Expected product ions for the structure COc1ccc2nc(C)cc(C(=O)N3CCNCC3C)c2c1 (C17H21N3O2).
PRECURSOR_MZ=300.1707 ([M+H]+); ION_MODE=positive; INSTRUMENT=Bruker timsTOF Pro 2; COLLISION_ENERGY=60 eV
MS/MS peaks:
mz,intensity
131.0734,999
158.0608,456
159.0680,406
173.0841,306
174.0915,283
130.0656,196
145.0876,64
172.0762,50
